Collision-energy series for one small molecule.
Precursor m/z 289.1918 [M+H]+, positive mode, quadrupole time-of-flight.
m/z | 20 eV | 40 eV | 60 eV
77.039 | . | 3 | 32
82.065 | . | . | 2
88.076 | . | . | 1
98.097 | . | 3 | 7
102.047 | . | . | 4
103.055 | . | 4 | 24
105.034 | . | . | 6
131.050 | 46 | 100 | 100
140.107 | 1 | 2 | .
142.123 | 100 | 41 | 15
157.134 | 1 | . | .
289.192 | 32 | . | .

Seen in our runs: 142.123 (C8H16NO+) tops the low-energy scan, 131.050 (C9H7O+) tops the high-energy scan.
{"fragments": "142.123 C8H16NO+, 131.050 C9H7O+, 103.055 C8H7+, 77.039 C6H5+", "formula": "C17H24N2O2", "smiles": "OCCN1CCC(CNCc2cc3ccccc3o2)CC1"}
